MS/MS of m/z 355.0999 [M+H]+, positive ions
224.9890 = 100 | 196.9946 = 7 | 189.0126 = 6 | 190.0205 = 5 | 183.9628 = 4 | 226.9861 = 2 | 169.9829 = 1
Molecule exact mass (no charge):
354.0917
Which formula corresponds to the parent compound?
C15H19ClN4O2S
Major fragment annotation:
224.9890 C9H6ClN2OS+, 196.9946 C8H6ClN2S+, 189.0126 C9H5N2OS+
In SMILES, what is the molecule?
Cn1cc(C(=O)N2CCN(CCO)CC2)c(-c2ccc(Cl)s2)n1
MS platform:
Bruker timsTOF Pro 2
Which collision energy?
40 eV
CCS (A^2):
180.2
